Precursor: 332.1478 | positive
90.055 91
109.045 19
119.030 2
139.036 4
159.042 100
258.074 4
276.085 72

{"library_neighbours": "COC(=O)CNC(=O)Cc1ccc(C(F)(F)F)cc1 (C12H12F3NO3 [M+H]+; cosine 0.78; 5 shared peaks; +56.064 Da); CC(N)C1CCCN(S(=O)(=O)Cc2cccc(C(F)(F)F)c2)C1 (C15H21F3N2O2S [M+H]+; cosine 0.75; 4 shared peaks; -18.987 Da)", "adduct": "[M+H]+", "formula": "C16H20F3NO3", "fragments": "276.085 C12H13F3NO3+; 159.042 C8H6F3+; 90.055 C3H8NO2+", "rdbe": "6", "groups": "ester, amide, benzene ring, trifluoromethyl", "smiles": "CN(CC(=O)OC(C)(C)C)C(=O)Cc1ccc(C(F)(F)F)cc1", "instrument": "Bruker timsTOF Pro 2", "collision_energy": "stepped 20/40/60 eV", "ccs": "180.3"}
